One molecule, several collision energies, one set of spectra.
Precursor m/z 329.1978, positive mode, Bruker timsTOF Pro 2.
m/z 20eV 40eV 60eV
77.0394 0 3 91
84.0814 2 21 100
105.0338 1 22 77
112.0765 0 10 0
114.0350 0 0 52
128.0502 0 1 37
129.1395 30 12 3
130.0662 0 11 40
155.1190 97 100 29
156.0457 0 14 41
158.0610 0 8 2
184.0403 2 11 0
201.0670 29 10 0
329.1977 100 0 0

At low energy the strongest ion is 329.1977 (C18H25N4O2+), but at high energy 84.0814 (C5H10N+) outgrows it.
adduct	[M+H]+
formula	C18H24N4O2
smiles	N(C)(C)CC1CCN(C(=O)Nc2c(C)noc2-c2ccccc2)C1
